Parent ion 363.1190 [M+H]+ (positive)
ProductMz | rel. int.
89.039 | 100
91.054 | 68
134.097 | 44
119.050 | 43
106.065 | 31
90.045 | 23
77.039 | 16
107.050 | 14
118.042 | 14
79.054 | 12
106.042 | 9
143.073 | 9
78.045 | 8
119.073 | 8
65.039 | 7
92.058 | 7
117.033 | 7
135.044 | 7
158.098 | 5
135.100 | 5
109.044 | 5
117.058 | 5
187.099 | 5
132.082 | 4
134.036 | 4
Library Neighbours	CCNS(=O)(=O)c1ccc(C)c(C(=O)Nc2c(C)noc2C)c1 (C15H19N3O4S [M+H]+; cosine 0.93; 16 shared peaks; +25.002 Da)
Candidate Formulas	C15H20F2N2O4S (+1.5 ppm), C11H20F2N2O9 (-5.4 ppm), C10H18F4N6O2S (-8.5 ppm), C13H28ClO5PS (+9.3 ppm), C11H22F3N4O2PS (-9.9 ppm); 118 CHNOPSFCl formulas within 10 ppm
Formula	C15H20F2N2O4S
Smiles	CCNS(=O)(=O)c1ccc(C)c(C(=O)N2CCC(OC(F)F)C2)c1
Instrument	Bruker timsTOF Pro 2
Collision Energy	60 eV
Ccs	184.1
